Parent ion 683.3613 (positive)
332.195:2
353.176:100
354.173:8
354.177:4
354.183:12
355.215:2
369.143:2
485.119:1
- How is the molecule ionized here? [2M+Na]+
- Elemental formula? C18H23FN4O
- PRECURSOR_FORMULA: C36H46F2N8NaO2+
- Instrument: Bruker timsTOF Pro 2
- Collision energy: 40 eV
- Collision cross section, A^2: 246.7
